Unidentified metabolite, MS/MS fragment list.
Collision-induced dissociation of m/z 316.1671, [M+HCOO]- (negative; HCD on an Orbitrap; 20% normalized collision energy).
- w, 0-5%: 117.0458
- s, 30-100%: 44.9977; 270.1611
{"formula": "C16H21N3O", "smiles": "CC1(C)CCC(NC(=O)c2ccc3cncn3c2)CC1"}
